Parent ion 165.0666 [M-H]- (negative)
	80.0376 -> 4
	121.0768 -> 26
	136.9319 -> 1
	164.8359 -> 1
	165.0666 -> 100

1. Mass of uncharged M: 166.0742
2. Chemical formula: C8H10N2O2
3. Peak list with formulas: 121.0768 C7H9N2-, 80.0376 C4H4N2-
4. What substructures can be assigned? carboxylic acid; imidazole
5. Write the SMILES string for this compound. O=C(O)C1CCn2cncc2C1
6. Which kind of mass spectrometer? Orbitrap ID-X
7. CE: NCE 20
